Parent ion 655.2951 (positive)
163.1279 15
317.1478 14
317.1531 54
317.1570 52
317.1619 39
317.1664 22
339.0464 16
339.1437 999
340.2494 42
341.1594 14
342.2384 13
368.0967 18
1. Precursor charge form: [2M+Na]+
2. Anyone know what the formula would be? C16H20N4O3
3. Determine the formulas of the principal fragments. 339.1437 C16H20N4NaO3+
4. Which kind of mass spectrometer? Bruker timsTOF Pro 2
5. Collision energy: 20 eV
6. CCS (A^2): 251.5
